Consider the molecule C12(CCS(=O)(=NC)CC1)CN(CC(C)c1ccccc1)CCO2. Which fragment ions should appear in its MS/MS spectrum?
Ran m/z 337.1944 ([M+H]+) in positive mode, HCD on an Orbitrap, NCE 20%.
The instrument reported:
- DOMINANT: 258.186 [C17H24NO+] 337.194 [C18H29N2O2S+]
- INTERMEDIATE: 91.054 [C7H7+] 119.086 [C9H11+] 126.091 [C7H12NO+] 154.123 [C9H16NO+]
- MINOR: 148.112 [C10H14N+] 306.153 [C17H24NO2S+]
